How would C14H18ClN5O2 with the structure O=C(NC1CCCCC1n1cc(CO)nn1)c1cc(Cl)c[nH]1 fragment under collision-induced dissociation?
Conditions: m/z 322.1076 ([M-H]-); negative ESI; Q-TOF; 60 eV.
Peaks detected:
# Big peaks, > 30 %
68.0259 [C2H2N3-]	98.0362 [C3H4N3O-]	99.9965 [C4H3ClN-]
# Mid-size peaks, 5–30 %
137.1070 [C8H13N2-]	135.0930 [C8H11N2-]	98.9876 [C4H2ClN-]
# Small peaks, ≤ 5 %
124.9907 [C5H2ClN2-]	107.0611 [C6H7N2-]	223.0681
Collision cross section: 173.1
